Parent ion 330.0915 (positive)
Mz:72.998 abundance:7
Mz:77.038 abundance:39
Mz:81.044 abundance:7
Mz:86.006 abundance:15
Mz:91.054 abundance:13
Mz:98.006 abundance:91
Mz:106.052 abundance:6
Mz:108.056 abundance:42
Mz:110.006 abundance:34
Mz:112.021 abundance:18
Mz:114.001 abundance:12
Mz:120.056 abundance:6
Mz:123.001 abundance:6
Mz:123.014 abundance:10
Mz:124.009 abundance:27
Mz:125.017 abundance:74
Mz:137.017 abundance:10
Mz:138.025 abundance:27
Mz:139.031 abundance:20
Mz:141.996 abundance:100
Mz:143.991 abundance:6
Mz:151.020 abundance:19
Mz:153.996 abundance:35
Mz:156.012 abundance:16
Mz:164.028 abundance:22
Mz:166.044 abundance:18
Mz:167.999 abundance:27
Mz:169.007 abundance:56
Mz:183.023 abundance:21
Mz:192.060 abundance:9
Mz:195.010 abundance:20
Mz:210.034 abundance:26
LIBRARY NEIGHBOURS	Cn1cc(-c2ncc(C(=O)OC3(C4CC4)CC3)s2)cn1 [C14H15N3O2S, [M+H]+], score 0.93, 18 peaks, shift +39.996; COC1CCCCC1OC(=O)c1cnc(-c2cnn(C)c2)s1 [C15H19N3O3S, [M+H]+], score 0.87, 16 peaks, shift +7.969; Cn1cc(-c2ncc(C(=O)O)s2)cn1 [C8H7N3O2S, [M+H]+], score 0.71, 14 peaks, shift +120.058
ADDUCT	[M+H]+
CANDIDATE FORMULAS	C10H14F3N3O6 (+2.3 ppm), C16H15N3O3S (+2.5 ppm), C11H16ClN7OS (+5.1 ppm), C10H15ClF3N5O2 (-7.3 ppm); 72 CHNOPSFCl formulas within 10 ppm
FORMULA	C16H15N3O3S
SMILES	c1cccc(OCCOC(=O)c2cnc(-c3cnn(C)c3)s2)c1
NAME	2-phenoxyethyl 2-(1-methyl-1H-pyrazol-4-yl)-1,3-thiazole-5-carboxylate
INSTRUMENT	Bruker timsTOF Pro 2
COLLISION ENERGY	60 eV
CCS	175.9
